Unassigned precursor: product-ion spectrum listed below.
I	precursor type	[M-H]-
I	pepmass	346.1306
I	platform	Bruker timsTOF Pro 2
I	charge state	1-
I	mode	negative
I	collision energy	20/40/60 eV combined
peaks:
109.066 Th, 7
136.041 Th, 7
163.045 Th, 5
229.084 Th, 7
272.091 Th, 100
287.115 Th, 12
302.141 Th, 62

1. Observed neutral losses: CO2 (carbon dioxide) to 302.141, C3H6O2 (C3H6O2 (methyl acetate or propionic acid)) to 272.091
2. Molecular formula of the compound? C18H21NO6
3. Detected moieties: carboxylic acid; amide; methoxy; benzene ring; furan
4. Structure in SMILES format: CCc1cc(C)c(C(=O)NC(C(=O)O)c2ccc(OC)cc2OC)o1
